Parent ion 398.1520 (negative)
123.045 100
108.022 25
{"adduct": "[M-H]-", "formula": "C24H21N3O3", "groups": "amide, methoxy, benzene ring, pyridine", "smiles": "COc1ccccc1OCCNC(=O)c1cc(-c2cccnc2)nc2ccccc12", "name": "N-[2-(2-methoxyphenoxy)ethyl]-2-(pyridin-3-yl)quinoline-4-carboxamide", "instrument": "Bruker timsTOF Pro 2", "collision_energy": "20 eV", "ccs": "204.6"}
